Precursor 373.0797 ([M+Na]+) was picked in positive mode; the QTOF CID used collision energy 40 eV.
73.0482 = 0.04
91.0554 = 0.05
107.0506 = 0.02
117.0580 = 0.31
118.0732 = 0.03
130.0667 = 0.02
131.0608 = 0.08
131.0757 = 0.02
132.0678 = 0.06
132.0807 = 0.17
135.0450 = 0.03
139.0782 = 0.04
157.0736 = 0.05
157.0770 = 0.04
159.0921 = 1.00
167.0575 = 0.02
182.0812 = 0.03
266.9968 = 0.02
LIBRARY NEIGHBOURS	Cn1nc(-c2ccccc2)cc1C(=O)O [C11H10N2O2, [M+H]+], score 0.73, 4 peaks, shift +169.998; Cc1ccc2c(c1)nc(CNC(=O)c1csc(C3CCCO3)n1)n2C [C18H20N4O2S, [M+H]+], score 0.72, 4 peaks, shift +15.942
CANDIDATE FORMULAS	C8H18F3N6O2PS (+0.9 ppm), C17H16F2N2O2S (+1.2 ppm), C10H24FN2O4PS2 (+1.6 ppm), C20H18N2S2 (-1.9 ppm); 119 CHNOPSFCl formulas within 10 ppm
FORMULA	C17H16F2N2O2S
FRAGMENTS	159.0921 C10H11N2+, 132.0678 C8H8N2+, 131.0608 C8H7N2+
GROUPS	aniline nitrogen; sulfonamide; benzene ring; indole; aryl fluoride
SMILES	CCN(c1ccc2[nH]ccc2c1)S(=O)(=O)Cc1c(F)cccc1F
